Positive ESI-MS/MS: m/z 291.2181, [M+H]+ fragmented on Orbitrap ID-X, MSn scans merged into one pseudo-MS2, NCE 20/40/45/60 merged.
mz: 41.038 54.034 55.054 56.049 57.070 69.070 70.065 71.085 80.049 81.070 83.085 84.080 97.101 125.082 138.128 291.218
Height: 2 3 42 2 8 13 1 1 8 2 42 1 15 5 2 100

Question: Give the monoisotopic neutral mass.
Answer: 290.2107
Question: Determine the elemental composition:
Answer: C16H26N4O
Question: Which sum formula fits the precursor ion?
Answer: C16H27N4O+
Question: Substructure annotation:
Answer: amide
Question: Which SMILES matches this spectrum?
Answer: CCC(C(=O)N1CCn2nncc2C1)C1CCC(C)CC1
